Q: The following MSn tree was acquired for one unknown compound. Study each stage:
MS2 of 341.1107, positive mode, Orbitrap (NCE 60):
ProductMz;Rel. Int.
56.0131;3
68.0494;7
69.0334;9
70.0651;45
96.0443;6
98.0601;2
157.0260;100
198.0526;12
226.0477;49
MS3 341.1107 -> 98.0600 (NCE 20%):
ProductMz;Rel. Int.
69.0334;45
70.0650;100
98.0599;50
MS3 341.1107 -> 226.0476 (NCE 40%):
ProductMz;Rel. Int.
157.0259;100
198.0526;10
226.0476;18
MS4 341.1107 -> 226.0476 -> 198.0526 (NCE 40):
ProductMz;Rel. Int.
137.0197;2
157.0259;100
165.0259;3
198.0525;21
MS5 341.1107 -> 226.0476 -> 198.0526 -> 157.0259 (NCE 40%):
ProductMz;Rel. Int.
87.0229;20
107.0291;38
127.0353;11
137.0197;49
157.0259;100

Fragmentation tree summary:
C16H16F3N2O3+ -(C11H8F3NO2)-> C5H8NO+
C16H16F3N2O3+ -(C5H9NO2)-> C11H7F3NO+ -(CO)-> C10H7F3N+ -(C2H3N)-> C8H4F3+
{"adduct": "[M+H]+", "formula": "C16H15F3N2O3", "smiles": "Cn1c(C(=O)N2CCC(C(=O)O)C2)cc2cc(C(F)(F)F)ccc21"}
